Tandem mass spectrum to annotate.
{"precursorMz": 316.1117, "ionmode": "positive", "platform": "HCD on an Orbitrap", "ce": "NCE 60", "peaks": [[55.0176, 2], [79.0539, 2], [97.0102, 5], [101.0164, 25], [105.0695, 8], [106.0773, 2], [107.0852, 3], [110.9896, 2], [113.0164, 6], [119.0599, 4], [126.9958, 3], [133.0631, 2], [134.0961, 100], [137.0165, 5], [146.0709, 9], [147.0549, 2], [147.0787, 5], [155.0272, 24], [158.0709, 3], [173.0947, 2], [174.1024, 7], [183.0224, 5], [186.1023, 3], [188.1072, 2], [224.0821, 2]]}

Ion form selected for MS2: [M+H]+. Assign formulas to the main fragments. 183.0224 C7H7N2O2S+, 155.0272 C6H7N2OS+, 137.0165 C6H5N2S+, 134.0961 C9H12N+, 113.0164 C4H5N2S+, 107.0852 C8H11+, 105.0695 C8H9+, 101.0164 C3H5N2S+. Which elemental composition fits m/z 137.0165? C6H5N2S+. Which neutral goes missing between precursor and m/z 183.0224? C9H11N. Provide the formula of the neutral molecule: C16H17N3O2S. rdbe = 10. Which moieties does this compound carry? amide; lactam; benzene ring; thiazole. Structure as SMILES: C1(=O)CC(C(=O)Nc2nccs2)CN1c1ccc(C)cc1C.
